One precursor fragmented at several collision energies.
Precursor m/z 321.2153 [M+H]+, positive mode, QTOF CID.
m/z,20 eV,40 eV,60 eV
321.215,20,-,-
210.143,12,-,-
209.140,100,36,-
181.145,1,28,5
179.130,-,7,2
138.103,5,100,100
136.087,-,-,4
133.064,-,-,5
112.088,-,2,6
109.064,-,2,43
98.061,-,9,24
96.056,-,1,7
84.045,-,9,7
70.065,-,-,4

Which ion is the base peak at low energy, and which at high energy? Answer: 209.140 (C10H17N4O+) and 138.103 (C7H12N3+), respectively.
Annotate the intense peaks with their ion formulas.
209.140 C10H17N4O+, 181.145 C9H17N4+, 138.103 C7H12N3+, 98.061 C5H8NO+
State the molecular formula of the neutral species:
C14H24N8O
SMILES:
CCCc1n[nH]c(C2CN(Cc3nnnn3CCC)CCO2)n1
Substance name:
4-[(1-propyl-1H-1,2,3,4-tetrazol-5-yl)methyl]-2-(3-propyl-1H-1,2,4-triazol-5-yl)morpholine
